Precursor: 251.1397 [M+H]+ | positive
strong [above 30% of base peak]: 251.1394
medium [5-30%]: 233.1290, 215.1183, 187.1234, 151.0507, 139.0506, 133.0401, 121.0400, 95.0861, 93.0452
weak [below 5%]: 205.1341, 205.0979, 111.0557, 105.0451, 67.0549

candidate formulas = C13H18N2O3 (+2.7 ppm), C7H19N6O2P (+6.8 ppm), C11H15FN6 (-7.2 ppm), C13H21ClF2 (+9.7 ppm); 10 CHNOPSFCl formulas within 10 ppm
formula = C13H18N2O3
smiles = O=C(O)c1cccc(NCC2(CCO)CCC2)n1
instrument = Bruker timsTOF Pro 2
collision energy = 20 eV
ccs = 156.2
